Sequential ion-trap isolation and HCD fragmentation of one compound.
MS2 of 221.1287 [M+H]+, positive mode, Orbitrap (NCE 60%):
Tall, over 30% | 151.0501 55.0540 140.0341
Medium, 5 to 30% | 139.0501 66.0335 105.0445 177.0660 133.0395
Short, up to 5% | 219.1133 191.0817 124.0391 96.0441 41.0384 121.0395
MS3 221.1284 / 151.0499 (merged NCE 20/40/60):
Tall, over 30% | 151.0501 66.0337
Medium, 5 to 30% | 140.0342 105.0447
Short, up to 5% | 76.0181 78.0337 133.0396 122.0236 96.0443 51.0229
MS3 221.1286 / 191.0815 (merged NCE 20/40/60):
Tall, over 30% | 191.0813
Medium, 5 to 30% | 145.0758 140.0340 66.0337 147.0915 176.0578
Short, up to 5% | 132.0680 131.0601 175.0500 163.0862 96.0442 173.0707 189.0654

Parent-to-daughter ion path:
C12H17N2O2+, minus C5H10 gives C7H7N2O2+
C12H17N2O2+, minus C2H6 gives C10H11N2O2+
1. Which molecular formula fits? C12H16N2O2
2. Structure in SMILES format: CC1CCCN(c2cc(C(=O)O)ccn2)C1
